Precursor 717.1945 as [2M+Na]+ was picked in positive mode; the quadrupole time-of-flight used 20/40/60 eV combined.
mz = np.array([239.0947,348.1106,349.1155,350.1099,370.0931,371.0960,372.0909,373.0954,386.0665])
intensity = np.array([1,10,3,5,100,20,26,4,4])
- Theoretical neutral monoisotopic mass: 347.1037
- Deduce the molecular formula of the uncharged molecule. C17H18ClN3O3
- Functional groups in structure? amide, benzene ring, aryl chloride
- Give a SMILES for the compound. O=C(Cc1ccon1)N1CCCN(C(=O)c2ccc(Cl)cc2)CC1
